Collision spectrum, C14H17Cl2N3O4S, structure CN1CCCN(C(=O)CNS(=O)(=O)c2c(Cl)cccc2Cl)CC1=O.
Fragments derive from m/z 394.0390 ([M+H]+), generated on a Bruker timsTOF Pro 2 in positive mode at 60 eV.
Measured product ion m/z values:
| mass/charge | Height | Annotation |
| ----- | ----- | ----- |
| 99.0917 | 21 | C5H11N2+ |
| 108.9838 | 35 | C6H2Cl+ |
| 127.0871 | 20 | C6H11N2O+ |
| 132.9605 | 24 |  |
| 144.9607 | 100 | C6H3Cl2+ |
| 160.9558 | 34 |  |
CCS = 178.3
